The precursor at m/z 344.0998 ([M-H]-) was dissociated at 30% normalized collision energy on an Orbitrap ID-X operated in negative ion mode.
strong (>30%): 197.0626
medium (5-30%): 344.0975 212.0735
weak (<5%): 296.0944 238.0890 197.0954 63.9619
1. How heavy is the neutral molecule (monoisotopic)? 345.1069
2. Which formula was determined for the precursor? C15H22NO4S2-
3. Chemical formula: C15H23NO4S2
4. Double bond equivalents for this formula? 5
5. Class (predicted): Organic acids and derivatives > Carboxylic acids and derivatives > Amino acids, peptides, and analogues
6. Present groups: carboxylic acid, sulfonamide, thioether, benzene ring
7. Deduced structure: CSCCC(NS(=O)(=O)c1ccc(C(C)(C)C)cc1)C(=O)O
8. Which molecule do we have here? ((4-(tert-butyl)phenyl)sulfonyl)methionine
